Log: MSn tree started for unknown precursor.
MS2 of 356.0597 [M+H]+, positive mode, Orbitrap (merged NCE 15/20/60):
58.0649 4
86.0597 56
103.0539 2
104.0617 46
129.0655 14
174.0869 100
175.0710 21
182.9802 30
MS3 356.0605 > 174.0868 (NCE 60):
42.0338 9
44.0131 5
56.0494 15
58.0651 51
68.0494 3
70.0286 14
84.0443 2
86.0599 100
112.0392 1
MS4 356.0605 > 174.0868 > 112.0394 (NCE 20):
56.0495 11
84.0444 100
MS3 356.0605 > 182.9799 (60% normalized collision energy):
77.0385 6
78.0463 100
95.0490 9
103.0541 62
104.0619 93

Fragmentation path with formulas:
C14H19BrN3O3+ -(C8H7Br)-> C6H12N3O3+ -(CH6N2O)-> C5H6NO2+
C14H19BrN3O3+ -(C6H11N3O3)-> C8H8Br+
FORMULA: C14H18BrN3O3
SMILES: CC(NC(=O)N1CCOC(C(N)=O)C1)c1ccc(Br)cc1
